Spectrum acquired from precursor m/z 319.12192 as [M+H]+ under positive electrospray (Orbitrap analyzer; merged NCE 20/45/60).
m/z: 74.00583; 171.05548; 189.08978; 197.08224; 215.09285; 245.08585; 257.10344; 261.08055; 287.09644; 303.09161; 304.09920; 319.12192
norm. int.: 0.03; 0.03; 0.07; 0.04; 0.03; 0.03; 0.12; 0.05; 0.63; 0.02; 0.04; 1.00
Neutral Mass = 318.1150
Formula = C15H18N4O2S
Precursor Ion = C15H19N4O2S+
Rdbe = 9
Smiles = COc1ccc(NC(C)=O)cc1Nc1nc(SC)ncc1C
